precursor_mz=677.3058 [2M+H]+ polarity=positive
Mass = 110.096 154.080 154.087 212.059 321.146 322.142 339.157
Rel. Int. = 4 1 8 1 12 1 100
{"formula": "C17H18N6O2", "fragments": "339.157 C17H19N6O2+, 321.146 C17H17N6O+, 154.087 C8H12NO2+, 110.096 C7H12N+", "smiles": "O=C(Nc1cnn(-c2ncccc2C#N)c1)N1CCC2CCC(O)C21", "instrument": "Bruker timsTOF Pro 2", "collision_energy": "40 eV", "ccs": "245.8"}
